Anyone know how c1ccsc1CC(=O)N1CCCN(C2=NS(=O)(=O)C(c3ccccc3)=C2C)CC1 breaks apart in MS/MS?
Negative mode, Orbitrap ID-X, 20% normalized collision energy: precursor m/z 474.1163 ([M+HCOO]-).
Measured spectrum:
44.998 100 / 128.050 3 / 238.069 4 / 240.150 8 / 304.112 3 /
364.149 33 / 428.111 9
